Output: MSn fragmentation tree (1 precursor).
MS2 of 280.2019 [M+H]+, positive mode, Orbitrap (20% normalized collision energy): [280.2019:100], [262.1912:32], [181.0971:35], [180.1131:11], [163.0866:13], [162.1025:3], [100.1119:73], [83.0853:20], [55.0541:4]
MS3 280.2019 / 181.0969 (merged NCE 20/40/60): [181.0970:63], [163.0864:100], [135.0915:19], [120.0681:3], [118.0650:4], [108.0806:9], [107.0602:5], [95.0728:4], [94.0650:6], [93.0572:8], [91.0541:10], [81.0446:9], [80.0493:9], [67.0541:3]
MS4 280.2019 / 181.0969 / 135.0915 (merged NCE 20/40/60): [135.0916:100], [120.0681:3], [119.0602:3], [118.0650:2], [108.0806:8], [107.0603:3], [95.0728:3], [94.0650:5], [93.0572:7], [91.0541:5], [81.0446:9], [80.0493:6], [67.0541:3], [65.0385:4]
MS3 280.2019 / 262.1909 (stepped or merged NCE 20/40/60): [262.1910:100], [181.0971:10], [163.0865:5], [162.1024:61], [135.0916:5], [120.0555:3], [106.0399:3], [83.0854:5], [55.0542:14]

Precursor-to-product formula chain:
C15H26N3O2+, minus H2O gives C15H24N3O+
Which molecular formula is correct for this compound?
C15H25N3O2
Candidate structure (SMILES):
CCC(C)C(CO)NC(=O)c1n[nH]c2c1CCCCC2
